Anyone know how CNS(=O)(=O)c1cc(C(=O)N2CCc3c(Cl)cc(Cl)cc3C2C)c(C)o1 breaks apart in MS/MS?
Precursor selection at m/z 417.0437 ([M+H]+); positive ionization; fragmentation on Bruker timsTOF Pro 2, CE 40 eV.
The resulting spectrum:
- Minor [<5%]: 129.070
- Intermediate [5-30%]: 109.029 164.039 199.008 97.028
- Dominant [>30%]: 202.017
CCS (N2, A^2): 201.8
